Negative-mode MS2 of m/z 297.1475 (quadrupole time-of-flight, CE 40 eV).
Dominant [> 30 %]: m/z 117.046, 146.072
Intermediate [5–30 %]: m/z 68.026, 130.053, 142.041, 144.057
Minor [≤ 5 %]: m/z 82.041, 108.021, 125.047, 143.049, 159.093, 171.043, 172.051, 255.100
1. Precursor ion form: [M-H]-
2. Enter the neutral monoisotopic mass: 298.1542
3. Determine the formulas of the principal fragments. 146.072 C8H8N3-, 142.041 C8H4N3-, 117.046 C7H5N2-
4. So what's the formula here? C15H18N6O
5. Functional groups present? amide; benzene ring; imidazole
6. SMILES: CC(C)n1c(CNC(=O)Cn2cncn2)nc2ccccc21
